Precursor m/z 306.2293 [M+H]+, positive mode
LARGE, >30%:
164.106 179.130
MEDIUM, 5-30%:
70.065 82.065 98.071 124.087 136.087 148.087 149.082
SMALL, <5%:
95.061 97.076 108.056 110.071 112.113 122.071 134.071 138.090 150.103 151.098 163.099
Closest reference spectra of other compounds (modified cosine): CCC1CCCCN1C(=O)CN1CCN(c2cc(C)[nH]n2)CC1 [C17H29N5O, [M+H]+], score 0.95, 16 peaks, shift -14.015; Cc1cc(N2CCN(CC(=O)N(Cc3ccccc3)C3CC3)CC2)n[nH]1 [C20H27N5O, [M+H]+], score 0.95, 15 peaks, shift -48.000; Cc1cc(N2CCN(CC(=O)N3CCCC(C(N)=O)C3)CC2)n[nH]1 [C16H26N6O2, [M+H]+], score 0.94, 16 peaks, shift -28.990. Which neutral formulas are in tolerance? C16H27N5O (+1.5 ppm), C13H28FN5O2 (-2.2 ppm), C16H35NS2 (+3.1 ppm), C15H32ClN3O (-4.5 ppm), C15H31NO5 (+5.9 ppm); 7 CHNOPSFCl formulas within 10 ppm. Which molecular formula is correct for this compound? C16H27N5O. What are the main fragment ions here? 179.130 C9H15N4+; 164.106 C10H14NO+; 149.082 C7H9N4+; 136.087 C7H10N3+; 124.087 C6H10N3+; 98.071 C4H8N3+; 82.065 C5H8N+; 70.065 C4H8N+. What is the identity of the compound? 2-[4-(5-methyl-1H-pyrazol-3-yl)piperazin-1-yl]-1-(3-methylpiperidin-1-yl)ethan-1-one. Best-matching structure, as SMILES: Cc1cc(N2CCN(CC(=O)N3CCCC(C)C3)CC2)n[nH]1. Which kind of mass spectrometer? Bruker timsTOF Pro 2. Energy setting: 40 eV. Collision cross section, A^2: 180.7.
